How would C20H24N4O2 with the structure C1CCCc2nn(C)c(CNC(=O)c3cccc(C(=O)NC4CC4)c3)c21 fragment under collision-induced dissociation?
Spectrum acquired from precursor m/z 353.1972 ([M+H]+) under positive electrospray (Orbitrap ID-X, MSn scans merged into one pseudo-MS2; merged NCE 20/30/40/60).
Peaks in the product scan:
**low (≤ 5 %)** 52.031 79.054 80.049 353.197
**mid (5–30 %)** 42.034 51.023 53.039 55.042 68.049 93.057 94.065 106.065 131.060 132.068
**high (> 30 %)** 95.060 121.076 135.092 137.107 147.092 149.107
